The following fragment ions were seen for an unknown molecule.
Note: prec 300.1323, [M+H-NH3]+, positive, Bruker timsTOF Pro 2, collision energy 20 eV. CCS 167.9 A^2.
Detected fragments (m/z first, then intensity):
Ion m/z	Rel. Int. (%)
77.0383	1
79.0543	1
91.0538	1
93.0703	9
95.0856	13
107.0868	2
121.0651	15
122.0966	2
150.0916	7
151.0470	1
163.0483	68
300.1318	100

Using [M+H-NH3]+, the arithmetic 300.1323 + 16.0193 gives 316.1516 Da for M.
We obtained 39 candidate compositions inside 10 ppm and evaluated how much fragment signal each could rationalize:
C9H17FN10O2 -1.3 ppm, 100%
C14H19F3N4O +1.5 ppm, 100%
C12H16N10O +2.3 ppm, 100%
C12H24N6S2 +3.8 ppm, 100%
C11H20N6O5 +6.5 ppm, 100%
No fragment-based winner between C14H19F3N4O and C12H16N10O; C14H19F3N4O is assigned (+1.5 ppm, RDBE 6).
Key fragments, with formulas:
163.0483 C6H6F3N2+, loss of C8H11NO
150.0916 C9H12NO+, loss of C5H5F3N2
121.0651 C8H9O+, loss of C6H8F3N3
95.0856 C7H11+, loss of C7H6F3N3O
93.0703 C7H9+, loss of C7H8F3N3O
The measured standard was 6-amino-N-{[1-methyl-3-(trifluoromethyl)-1H-pyrazol-5-yl]methyl}bicyclo[3.2.0]heptane-3-carboxamide (C14H19F3N4O), SMILES Cn1nc(C(F)(F)F)cc1CNC(=O)C1CC2CC(N)C2C1.
